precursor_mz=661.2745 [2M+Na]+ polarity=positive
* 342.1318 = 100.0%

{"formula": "C17H21NO5", "instrument": "Bruker timsTOF Pro 2", "collision_energy": "stepped 20/40/60 eV", "ccs": "262.0"}
